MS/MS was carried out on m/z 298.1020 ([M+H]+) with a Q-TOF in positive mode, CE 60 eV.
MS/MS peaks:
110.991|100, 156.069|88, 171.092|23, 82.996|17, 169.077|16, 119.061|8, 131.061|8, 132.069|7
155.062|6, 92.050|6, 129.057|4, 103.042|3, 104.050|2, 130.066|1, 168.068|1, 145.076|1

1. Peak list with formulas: 171.092 C11H11N2+; 169.077 C11H9N2+; 156.069 C10H8N2+; 132.069 C8H8N2+; 131.061 C8H7N2+; 119.061 C7H7N2+; 110.991 C5H3OS+; 82.996 C4H3S+
2. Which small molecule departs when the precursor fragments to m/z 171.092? C5H5NOS
3. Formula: C16H15N3OS
4. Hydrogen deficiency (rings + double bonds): 11
5. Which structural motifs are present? amide, benzene ring, pyrrolidine, thiophene, imidazole
6. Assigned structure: c1cccc2nc(C3CCCN3C(=O)c3ccsc3)[nH]c12
